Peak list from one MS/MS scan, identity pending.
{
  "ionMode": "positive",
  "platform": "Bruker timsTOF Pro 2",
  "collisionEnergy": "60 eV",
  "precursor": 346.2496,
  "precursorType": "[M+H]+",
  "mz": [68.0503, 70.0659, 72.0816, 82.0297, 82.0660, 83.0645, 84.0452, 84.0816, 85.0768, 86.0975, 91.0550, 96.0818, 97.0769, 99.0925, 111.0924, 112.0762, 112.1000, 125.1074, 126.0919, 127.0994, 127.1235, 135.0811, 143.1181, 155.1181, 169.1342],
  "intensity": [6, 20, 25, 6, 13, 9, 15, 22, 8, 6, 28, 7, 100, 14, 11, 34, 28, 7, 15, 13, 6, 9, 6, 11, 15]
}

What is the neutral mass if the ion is [M+H]+? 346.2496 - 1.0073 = 345.2423 Da.
Searched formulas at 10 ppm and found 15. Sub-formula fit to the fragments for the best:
C17H32FN3O3 -1.3 ppm, 89%
C20H31N3O2 +2.0 ppm, 98%
C13H28FN9O +6.5 ppm, 98%
C17H35N3O2S -7.7 ppm, 89%
C16H27N9 +9.8 ppm, 72%
Candidate C20H31N3O2 preferred (+2.0 ppm, RDBE 7); candidates such as C13H28FN9O achieve the same coverage only with more heteroatom kinds.
Top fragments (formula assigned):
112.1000 C6H12N2+, loss of C14H20NO2
112.0762 C6H10NO+, loss of C14H22N2O
97.0769 C5H9N2+, loss of C15H23NO2
91.0550 C7H7+, loss of C13H25N3O2
72.0816 C4H10N+, loss of C16H22N2O2
We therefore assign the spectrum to Cc1ccccc1OCCN1CCN(C2CCN(C(C)C)C2=O)CC1, a compound of formula C20H31N3O2.
